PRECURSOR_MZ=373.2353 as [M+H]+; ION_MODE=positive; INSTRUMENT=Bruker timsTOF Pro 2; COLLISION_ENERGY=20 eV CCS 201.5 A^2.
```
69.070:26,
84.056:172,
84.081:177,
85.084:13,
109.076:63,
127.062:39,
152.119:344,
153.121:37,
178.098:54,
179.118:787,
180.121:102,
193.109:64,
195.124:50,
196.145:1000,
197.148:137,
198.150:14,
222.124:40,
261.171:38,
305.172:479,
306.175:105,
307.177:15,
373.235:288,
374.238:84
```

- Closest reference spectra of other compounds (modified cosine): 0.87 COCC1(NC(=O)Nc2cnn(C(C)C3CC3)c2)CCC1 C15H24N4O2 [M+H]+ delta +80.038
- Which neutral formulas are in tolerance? C19H28N6O2 (+1.7 ppm), C18H32F4O3 (-2.0 ppm), C19H33FN2O2S (+9.0 ppm); 42 CHNOPSFCl formulas within 10 ppm
- Deduce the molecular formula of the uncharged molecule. C19H28N6O2
- Give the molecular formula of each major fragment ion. 305.172 C14H21N6O2+, 196.145 C10H18N3O+, 179.118 C10H15N2O+
- Candidate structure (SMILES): CC(C)c1nc(C2(NC(=O)Nc3cnn(C(C)C4CC4)c3)CCCC2)no1
- Structure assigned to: 1-[1-(1-cyclopropylethyl)-1H-pyrazol-4-yl]-3-{1-[5-(propan-2-yl)-1,2,4-oxadiazol-3-yl]cyclopentyl}urea
